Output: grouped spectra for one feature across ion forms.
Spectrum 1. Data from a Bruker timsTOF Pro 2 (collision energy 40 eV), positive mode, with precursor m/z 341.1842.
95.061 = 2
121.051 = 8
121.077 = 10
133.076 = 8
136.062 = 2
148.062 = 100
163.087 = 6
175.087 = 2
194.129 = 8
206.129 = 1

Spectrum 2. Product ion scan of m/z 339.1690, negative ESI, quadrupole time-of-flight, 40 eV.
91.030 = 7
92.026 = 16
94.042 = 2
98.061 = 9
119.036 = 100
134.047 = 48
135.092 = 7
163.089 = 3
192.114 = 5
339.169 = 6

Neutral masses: 340.1769 from 341.1842 as [M+H]+, 340.1763 from 339.1690 as [M-H]-.
FORMULA: C16H20N8O
FRAGMENTS: from the [M+H]+ precursor, 194.129 C10H16N3O+; 148.062 C6H6N5+; 133.076 C8H9N2+; 121.077 C7H9N2+; 121.051 C5H5N4+
SMILES: CN1C(=O)CCC(CNc2ccc3nncn3n2)C1c1cnn(C)c1
